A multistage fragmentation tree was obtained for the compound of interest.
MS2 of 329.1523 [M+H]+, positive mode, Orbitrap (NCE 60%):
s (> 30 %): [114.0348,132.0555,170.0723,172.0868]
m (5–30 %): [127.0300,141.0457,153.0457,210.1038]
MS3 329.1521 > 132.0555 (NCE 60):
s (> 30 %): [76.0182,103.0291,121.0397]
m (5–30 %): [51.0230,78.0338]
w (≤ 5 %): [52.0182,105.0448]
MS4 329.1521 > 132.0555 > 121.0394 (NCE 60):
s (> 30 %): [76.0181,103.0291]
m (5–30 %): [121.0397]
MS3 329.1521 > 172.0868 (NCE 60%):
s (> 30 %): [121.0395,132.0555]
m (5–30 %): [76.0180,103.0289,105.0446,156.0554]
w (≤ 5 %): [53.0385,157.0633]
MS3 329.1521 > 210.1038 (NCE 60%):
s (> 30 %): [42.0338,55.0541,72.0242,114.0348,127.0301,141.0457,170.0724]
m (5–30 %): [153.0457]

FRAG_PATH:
C16H18FN6O+ -(C9H12FN3O)-> C7H6N3+
C16H18FN6O+ -(C6H8FN3O)-> C10H10N3+
C16H18FN6O+ -(C6H5N3)-> C10H13FN3O+
{"formula": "C16H17FN6O", "smiles": "Cc1nc(N(C)CC2CN(c3ccc(C#N)cn3)C2)[nH]c(=O)c1F"}
